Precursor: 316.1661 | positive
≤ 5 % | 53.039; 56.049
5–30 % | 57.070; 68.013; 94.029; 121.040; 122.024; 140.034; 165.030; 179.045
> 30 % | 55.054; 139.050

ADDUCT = [M+H]+
FORMULA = C17H21N3O3
FRAGMENTS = 139.050 C6H7N2O2+; 121.040 C6H5N2O+; 55.054 C4H7+
RDBE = 9
SMILES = CC(C)(C)c1cc(NC(=O)c2ccnc(OCC3CC3)c2)on1
INSTRUMENT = Orbitrap ID-X
COLLISION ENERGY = NCE 60
